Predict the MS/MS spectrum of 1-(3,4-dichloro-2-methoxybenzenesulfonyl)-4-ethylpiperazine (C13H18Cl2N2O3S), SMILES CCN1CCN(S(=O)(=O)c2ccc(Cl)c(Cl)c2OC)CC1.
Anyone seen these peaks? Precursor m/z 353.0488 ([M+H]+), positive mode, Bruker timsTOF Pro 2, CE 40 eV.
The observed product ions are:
mass	Intensity	ion
70.065	0.046	C4H8N+
71.073	0.074	C4H9N+
72.081	1.000	C4H10N+
84.081	0.037	C5H10N+
98.084	0.030	C5H10N2+
99.092	0.538	C5H11N2+
113.108	0.137	C6H13N2+
114.116	0.097	C6H14N2+
Collision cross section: 174.6
